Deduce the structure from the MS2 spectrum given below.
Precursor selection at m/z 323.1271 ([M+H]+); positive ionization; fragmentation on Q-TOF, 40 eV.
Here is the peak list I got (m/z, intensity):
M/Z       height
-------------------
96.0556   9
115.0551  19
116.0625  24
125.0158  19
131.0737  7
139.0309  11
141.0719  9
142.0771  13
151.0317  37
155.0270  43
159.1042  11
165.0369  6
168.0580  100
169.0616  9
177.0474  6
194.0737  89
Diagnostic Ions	125.0158 = chlorobenzyl
Formula	C15H19ClN4O2
Rdbe	8
Groups	amide, methoxy, benzene ring, aryl chloride
Smiles	COC(c1ccc(Cl)cc1)C(C)NC(=O)C(C)n1cncn1
